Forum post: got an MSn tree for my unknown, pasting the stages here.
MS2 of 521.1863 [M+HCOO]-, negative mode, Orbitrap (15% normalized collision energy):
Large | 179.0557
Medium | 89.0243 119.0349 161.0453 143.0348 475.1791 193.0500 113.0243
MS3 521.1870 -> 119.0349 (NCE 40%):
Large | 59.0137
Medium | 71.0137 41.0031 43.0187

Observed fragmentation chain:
C22H33O14- -(C18H26O10)-> C4H7O4-
FORMULA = C21H32O12
SMILES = CC(C)CC(=O)OC1OC=C(COC2OC(CO)C(O)C(O)C2O)C2C3OC3C(O)(CO)C12
NAME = Kanokoside A
